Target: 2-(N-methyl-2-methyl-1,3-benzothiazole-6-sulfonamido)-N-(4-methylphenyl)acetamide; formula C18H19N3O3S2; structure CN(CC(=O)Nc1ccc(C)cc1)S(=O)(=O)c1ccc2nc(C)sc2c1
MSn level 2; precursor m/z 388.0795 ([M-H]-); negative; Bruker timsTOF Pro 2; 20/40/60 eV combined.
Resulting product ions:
# Intense (over 30%)
148.0227,211.9846,388.0788
# Moderate (5 to 30%)
177.0485,217.0439,241.0106
# Faint (up to 5%)
202.0207,281.0055,324.1164
CCS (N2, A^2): 199.1
